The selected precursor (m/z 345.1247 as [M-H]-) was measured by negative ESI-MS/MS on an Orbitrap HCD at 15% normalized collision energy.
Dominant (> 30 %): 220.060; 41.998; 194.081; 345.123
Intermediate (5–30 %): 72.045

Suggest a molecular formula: C18H19FN2O4. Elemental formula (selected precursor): C18H18FN2O4-. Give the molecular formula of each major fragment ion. 220.060 C11H10NO4-; 194.081 C10H12NO3-; 72.045 C3H6NO-; 41.998 CNO-. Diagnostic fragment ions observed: 41.998 = cyanate. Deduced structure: CC(O)(CNC(=O)NCc1ccc(F)cc1)c1ccc2c(c1)OCO2.
